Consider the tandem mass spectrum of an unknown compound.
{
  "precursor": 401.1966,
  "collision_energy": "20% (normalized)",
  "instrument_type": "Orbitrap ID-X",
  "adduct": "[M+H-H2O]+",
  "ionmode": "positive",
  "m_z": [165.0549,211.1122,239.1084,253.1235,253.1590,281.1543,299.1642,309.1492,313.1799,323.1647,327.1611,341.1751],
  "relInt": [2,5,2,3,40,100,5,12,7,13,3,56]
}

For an [M+H-H2O]+ ion, the uncharged species has mass 401.1966 + 17.0033 = 418.1999 Da.
Formula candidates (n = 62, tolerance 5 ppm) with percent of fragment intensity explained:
C16H30N6O5S +0.1 ppm, 98%
C23H30O7 +1.8 ppm, 99%
C13H28F2N6O7 +2.7 ppm, 98%
C23H30O7 was retained as the molecular formula: +1.8 ppm, RDBE 9, best fragment agreement.
So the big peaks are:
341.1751 C21H25O4+, loss of acetic acid (C2H4O2)
323.1647 C21H23O3+, loss of C2H6O3
313.1799 C20H25O3+, loss of C3H4O3
309.1492 C20H21O3+, loss of C3H8O3
281.1543 C19H21O2+, loss of C4H8O4
253.1590 C18H21O+, loss of C5H8O5
211.1122 C15H15O+, loss of C8H14O5
This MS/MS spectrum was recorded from COC(=O)C1(C)CCC(=O)C2(C)c3c(O)cc(C(C)C)cc3C(O)C(OC(C)=O)C12, which has the formula C23H30O7.
Chemotaxonomic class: Lipids and lipid-like molecules > Prenol lipids > Diterpenoids
